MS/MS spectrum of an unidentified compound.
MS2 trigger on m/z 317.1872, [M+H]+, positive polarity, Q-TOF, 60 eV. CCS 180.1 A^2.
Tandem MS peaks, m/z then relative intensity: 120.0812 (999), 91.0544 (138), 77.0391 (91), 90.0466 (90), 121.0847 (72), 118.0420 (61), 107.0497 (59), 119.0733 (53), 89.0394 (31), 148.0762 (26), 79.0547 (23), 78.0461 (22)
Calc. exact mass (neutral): 316.1787. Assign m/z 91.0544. C7H7+. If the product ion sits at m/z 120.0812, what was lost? C10H15NO3. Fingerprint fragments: 91.0544 = benzyl/tropylium; 77.0391 = phenyl. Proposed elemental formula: C18H24N2O3. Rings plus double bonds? 8. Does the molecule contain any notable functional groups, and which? amide, benzene ring. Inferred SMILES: CNC(=O)c1ccc(CN(C)C(=O)C2CC23CCOCC3)cc1. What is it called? N-methyl-N-{[4-(methylcarbamoyl)phenyl]methyl}-6-oxaspiro[2.5]octane-1-carboxamide.
